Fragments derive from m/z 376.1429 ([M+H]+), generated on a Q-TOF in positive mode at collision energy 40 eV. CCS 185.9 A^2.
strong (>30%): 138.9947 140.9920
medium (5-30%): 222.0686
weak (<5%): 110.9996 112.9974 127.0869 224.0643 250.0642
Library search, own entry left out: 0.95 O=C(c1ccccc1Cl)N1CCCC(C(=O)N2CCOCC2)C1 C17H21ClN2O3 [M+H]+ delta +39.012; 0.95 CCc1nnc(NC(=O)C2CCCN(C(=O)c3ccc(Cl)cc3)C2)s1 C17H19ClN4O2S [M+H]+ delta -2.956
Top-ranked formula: C19H22ClN3O3
Determine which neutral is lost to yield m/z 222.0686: C7H10N2O2
Assigned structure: Cc1cc(CN(C)C(=O)C2CCCN(C(=O)c3ccc(Cl)cc3)C2)no1
